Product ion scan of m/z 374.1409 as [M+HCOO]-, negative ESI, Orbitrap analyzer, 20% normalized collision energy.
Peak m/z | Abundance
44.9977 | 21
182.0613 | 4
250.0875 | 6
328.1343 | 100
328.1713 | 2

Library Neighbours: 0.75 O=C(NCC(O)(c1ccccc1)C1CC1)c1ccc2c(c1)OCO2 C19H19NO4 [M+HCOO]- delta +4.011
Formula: C19H20FNO3
Neutral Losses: CH2O2 (formic acid from the adduct) to 328.1343
Smiles: COc1ccc(C(=O)NCC(O)(c2ccccc2)C2CC2)cc1F
